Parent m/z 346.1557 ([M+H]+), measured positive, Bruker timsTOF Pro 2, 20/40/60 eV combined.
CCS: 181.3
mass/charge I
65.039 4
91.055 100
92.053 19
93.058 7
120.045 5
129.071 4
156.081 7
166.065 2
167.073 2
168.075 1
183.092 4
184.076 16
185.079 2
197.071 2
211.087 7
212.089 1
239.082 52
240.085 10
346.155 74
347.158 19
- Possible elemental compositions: C21H19N3O2 (+2.0 ppm), C18H23ClF3N (+3.8 ppm), C9H25FN7O2PS (-8.1 ppm); 60 CHNOPSFCl formulas within 10 ppm
- Proposed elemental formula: C21H19N3O2
- Informative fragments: 91.055 = benzyl/tropylium
- What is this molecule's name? N-benzyl-3-[2-(pyridin-3-yl)acetamido]benzamide
- Structure, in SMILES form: O=C(Cc1cccnc1)Nc1cccc(C(=O)NCc2ccccc2)c1
